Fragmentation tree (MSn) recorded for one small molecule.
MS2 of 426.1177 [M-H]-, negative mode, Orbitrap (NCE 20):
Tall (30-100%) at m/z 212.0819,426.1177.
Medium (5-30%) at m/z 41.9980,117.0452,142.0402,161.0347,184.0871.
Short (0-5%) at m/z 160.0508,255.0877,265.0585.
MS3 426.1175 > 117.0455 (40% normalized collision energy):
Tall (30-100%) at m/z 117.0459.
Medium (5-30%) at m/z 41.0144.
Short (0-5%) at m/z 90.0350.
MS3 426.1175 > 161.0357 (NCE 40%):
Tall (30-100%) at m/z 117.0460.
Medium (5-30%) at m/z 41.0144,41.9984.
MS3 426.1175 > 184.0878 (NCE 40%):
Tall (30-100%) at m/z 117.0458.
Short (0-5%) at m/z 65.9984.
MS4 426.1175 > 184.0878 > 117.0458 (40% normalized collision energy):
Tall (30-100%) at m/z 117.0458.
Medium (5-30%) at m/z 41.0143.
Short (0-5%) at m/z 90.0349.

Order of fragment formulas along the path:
C21H15F3N5O2- -(C14H10F3N3O2)-> C7H5N2-
C21H15F3N5O2- -(C10H5F3N2O2)-> C11H10N3- -(C4H5N)-> C7H5N2-
Proposed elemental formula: C21H16F3N5O2
Structure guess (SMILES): O=C(c1n[nH]c2ccccc12)N1CCCC1c1nc(-c2cccc(C(F)(F)F)c2)no1
Known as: 3-(2-{3-[3-(TRIFLUOROMETHYL)PHENYL]-1,2,4-OXADIAZOL-5-YL}PYRROLIDINE-1-CARBONYL)-1H-INDAZOLE
